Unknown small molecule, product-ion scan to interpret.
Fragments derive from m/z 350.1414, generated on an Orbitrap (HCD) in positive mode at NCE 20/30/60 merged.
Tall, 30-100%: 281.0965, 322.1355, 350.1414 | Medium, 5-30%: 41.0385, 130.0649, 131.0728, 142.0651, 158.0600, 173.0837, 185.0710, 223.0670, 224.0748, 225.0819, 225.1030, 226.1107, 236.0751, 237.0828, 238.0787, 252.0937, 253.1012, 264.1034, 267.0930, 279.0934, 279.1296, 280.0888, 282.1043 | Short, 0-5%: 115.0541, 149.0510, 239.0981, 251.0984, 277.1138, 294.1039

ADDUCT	[M+H]+
FORMULA	C19H16FN5O
SMILES	c1ccnc(F)c1-n1nnc(-c2ccc3c(c2)CN(C2CC2)C3=O)c1C
NAME	CFMTI
